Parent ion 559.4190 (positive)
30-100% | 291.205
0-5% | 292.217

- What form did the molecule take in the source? [2M+Na]+
- Which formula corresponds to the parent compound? C15H28N2O2
- Assigned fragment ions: 291.205 C15H28N2NaO2+
- Instrument: Bruker timsTOF Pro 2
- Collision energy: 20 eV
- CCS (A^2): 260.5
